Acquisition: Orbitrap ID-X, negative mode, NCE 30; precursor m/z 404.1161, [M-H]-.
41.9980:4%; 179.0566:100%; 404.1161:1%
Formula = C18H17F2N5O4
Precursor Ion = C18H16F2N5O4-
Fragments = 179.0566 C7H7N4O2-; 41.9980 CNO-
Smiles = Cn1ccnc1C1(CNC(=O)c2ccc(OC3CC3(F)F)cc2)NC(=O)NC1=O
